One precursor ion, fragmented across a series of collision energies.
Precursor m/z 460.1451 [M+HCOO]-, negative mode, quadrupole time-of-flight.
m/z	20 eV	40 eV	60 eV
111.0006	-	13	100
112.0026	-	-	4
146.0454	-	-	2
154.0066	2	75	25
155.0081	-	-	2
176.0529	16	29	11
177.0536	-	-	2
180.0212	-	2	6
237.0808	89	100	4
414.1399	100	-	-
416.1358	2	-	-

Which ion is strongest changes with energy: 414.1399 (C22H22ClFN3O2-) at the low end, 111.0006 (C6H4Cl-) at the high end.
- Determine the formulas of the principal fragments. 414.1399 C22H22ClFN3O2-, 176.0529 C10H7FNO-, 154.0066 C7H5ClNO-, 111.0006 C6H4Cl-
- Candidate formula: C22H23ClFN3O2
- Resolved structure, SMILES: C1CN(C(=O)NC2CC2c2cccc(F)c2)CCCN1C(=O)c1ccc(Cl)cc1
